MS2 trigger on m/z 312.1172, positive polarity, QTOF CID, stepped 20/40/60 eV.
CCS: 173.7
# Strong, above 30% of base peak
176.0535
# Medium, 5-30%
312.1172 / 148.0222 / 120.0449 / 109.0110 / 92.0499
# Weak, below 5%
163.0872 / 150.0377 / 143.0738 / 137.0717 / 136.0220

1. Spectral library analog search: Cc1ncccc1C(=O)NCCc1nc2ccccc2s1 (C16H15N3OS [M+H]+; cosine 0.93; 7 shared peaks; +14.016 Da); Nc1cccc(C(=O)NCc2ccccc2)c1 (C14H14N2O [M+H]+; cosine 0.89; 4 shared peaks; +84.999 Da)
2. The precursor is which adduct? [M+H]+
3. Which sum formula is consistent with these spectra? C17H17N3OS
4. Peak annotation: 176.0535 C10H10NS+, 163.0872 C9H11N2O+, 150.0377 C8H8NS+, 148.0222 C8H6NS+, 120.0449 C7H6NO+, 92.0499 C6H6N+
5. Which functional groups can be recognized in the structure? amide; benzene ring; pyridine; thiazole
6. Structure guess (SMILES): Cc1ncccc1C(=O)NC(C)Cc1nc2ccccc2s1
7. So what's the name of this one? N-[1-(1,3-benzothiazol-2-yl)propan-2-yl]-2-methylpyridine-3-carboxamide
